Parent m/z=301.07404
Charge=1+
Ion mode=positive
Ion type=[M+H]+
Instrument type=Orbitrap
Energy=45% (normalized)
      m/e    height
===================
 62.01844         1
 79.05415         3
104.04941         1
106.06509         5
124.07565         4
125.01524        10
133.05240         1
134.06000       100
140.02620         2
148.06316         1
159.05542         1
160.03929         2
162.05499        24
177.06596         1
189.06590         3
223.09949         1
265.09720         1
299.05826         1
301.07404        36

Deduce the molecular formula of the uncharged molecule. C16H13ClN2O2. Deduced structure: c12ccc(C)nc1cc(C(=O)NCc1ccc(Cl)cc1)o2.
